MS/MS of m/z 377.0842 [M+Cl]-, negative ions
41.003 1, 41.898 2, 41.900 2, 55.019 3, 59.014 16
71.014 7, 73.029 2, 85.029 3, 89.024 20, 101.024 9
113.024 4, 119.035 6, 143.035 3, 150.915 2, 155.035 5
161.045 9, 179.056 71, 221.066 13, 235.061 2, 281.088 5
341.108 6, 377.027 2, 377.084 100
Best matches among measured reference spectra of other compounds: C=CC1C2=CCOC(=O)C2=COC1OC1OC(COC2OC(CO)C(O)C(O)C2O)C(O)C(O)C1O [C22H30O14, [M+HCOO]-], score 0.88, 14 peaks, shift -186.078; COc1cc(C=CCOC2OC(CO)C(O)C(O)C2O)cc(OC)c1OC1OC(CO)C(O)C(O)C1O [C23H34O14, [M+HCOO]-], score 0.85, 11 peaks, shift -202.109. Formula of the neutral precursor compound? C12H22O11. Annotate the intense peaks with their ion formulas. 221.066 C8H13O7-, 179.056 C6H11O6-, 101.024 C4H5O3-, 89.024 C3H5O3-, 59.014 C2H3O2-. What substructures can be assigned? aldehyde; alcohol; glycoside. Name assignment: Melibiose, pure. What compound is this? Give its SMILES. C(O)(C(O)COC1OC(CO)C(O)C(O)C1O)C(O)C(O)C=O. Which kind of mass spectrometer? Orbitrap ID-X, MSn scans merged into one pseudo-MS2. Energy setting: stepped or merged NCE 20/30/40/60.
